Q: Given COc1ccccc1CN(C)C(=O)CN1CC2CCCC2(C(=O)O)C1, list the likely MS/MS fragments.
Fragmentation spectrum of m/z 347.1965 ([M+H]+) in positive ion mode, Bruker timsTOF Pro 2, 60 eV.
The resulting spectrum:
ProductMz | abundance | label
77.0395 | 9 | C6H5+
79.0553 | 18 | C6H7+
81.0708 | 14 | C6H9+
91.0555 | 68 | C7H7+
93.0708 | 14 | C7H9+
95.0864 | 7 | C7H11+
97.0658 | 6 | C6H9O+
110.0973 | 17 | C7H12N+
121.0659 | 8 | C8H9O+
122.0973 | 12 | C8H12N+
125.0602 | 4 | C7H9O2+
168.1029 | 100 | C9H14NO2+
Ion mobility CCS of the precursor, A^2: 184.0
